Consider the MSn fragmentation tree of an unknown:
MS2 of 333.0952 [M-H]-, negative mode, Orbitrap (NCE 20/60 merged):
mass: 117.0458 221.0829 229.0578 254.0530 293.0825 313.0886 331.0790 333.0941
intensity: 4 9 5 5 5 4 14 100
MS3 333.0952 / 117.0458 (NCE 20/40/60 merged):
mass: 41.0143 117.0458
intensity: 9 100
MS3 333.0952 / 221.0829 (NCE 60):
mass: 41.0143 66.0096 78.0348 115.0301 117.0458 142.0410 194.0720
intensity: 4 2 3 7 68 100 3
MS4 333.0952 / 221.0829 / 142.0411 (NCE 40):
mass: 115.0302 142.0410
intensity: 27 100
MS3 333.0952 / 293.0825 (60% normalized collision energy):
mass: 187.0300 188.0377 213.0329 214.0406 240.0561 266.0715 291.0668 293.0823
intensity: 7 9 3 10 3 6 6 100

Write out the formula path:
C19H11F2N4-, minus C6H2F2 gives C13H9N4-, minus C5H5N gives C8H4N3-
C19H11F2N4-, minus F2H2 gives C19H9N4-
{"formula": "C19H12F2N4", "smiles": "Fc1ccc(Nc2nc(-c3ccncc3)nc3ccccc23)cc1F"}
